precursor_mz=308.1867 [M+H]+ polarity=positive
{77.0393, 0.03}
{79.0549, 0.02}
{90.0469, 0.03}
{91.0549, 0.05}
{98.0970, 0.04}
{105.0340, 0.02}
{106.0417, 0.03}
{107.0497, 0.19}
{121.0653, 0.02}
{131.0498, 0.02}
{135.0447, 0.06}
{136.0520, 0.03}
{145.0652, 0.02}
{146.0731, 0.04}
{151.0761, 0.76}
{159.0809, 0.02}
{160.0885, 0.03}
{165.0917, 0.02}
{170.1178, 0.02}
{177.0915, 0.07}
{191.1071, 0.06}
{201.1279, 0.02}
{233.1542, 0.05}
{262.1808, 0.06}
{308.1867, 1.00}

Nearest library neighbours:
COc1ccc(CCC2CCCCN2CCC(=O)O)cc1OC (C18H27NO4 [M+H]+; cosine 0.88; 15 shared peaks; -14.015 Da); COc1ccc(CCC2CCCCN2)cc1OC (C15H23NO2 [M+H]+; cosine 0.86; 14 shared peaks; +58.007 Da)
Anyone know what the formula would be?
C17H25NO4
What's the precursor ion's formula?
C17H26NO4+
Determine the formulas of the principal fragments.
177.0915 C11H13O2+, 151.0761 C9H11O2+, 107.0497 C7H7O+
Q: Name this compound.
2-{2-[2-(3,4-dimethoxyphenyl)ethyl]piperidin-1-yl}acetic acid
Propose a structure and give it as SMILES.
COc1ccc(CCC2CCCCN2CC(=O)O)cc1OC
Instrument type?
Bruker timsTOF Pro 2
Collision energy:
20/40/60 eV combined
CCS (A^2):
168.9
